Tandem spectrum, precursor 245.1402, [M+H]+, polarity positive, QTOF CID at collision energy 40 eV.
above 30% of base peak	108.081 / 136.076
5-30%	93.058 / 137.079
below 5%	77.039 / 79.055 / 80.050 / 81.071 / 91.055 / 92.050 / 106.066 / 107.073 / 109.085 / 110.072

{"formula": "C13H16N4O", "smiles": "Cc1ccnc(NCc2c(C)cc(C)[nH]c2=O)n1", "name": "4,6-dimethyl-3-{[(4-methylpyrimidin-2-yl)amino]methyl}-1,2-dihydropyridin-2-one"}
